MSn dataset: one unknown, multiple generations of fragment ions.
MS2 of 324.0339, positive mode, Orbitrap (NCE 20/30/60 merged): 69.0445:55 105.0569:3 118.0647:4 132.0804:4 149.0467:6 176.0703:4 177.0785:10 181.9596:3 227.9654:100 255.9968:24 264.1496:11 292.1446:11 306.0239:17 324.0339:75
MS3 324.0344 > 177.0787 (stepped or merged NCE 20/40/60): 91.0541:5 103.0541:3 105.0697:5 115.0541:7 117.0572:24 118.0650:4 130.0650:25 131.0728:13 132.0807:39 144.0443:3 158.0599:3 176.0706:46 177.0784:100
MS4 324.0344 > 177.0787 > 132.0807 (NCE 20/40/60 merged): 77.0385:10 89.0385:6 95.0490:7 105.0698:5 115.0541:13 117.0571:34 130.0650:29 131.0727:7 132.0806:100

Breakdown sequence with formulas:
C13H15BrN3O2+ -(C3H4BrN2)-> C10H11NO2+ -(CHO2)-> C9H10N+
- Which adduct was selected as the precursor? [M+H]+
- Provide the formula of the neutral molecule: C13H14BrN3O2
- Compound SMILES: n1ccn(CCCNc2cc(Br)cc(C(=O)O)c2)c1
